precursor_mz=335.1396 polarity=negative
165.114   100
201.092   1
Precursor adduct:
[M+Cl]-
Formula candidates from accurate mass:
C15H20N6O (+1.1 ppm), C20H22F2 (+4.1 ppm), C19H24O3 (-7.8 ppm), C11H26ClFN4O2 (-8.8 ppm), C8H25N6O4P (+9.0 ppm); 21 CHNOPSFCl formulas within 10 ppm
Give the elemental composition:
C15H20N6O
Parent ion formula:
C15H20ClN6O-
Fragmentation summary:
165.114 C8H13N4-
Fragment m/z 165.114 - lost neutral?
C7H7ClN2O
Propose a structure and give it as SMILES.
n1cc(C)cc(NC(=O)N2CCN(C)C(c3ncc[nH]3)C2)c1
Which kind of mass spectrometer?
Bruker timsTOF Pro 2
CE:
20 eV
CCS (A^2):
193.1
